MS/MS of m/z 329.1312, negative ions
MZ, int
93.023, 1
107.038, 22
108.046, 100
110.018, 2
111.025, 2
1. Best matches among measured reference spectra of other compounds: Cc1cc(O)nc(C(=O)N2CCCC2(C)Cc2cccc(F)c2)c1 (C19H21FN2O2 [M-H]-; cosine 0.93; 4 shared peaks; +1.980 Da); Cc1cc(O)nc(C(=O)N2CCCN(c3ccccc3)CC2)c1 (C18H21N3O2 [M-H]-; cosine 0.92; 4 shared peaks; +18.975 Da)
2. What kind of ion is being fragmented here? [M-H]-
3. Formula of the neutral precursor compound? C18H19FN2O3
4. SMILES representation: Cc1cnccc1OC1CCN(C(=O)c2cccc(F)c2O)CC1
5. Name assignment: 2-fluoro-6-{4-[(3-methylpyridin-4-yl)oxy]piperidine-1-carbonyl}phenol
6. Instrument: Bruker timsTOF Pro 2
7. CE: 60 eV
8. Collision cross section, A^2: 182.1
